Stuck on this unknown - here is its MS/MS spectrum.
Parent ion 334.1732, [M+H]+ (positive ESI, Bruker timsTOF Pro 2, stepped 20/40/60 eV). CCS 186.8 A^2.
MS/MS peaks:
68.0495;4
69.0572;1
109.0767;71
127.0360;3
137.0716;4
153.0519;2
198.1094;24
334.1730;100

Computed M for [M+H]+: 334.1732 - 1.0073 = 333.1659
Taking C18H21F2N3O from the 33 candidates at 10 ppm (+2.0 ppm error, RDBE 9).
Here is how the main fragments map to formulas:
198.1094 C11H14F2N+, loss of C7H8N2O
137.0716 C7H9N2O+, loss of C11H13F2N
68.0495 C4H6N+, loss of C14H16F2N2O
The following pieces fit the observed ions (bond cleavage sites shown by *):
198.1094 *N1CCC(c2cccc(F)c2F)CC1
137.0716 *C(=O)Cc1c(C)n[nH]c1C
The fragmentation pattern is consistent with Cc1n[nH]c(C)c1CC(=O)N1CCC(c2cccc(F)c2F)CC1, formula C18H21F2N3O.
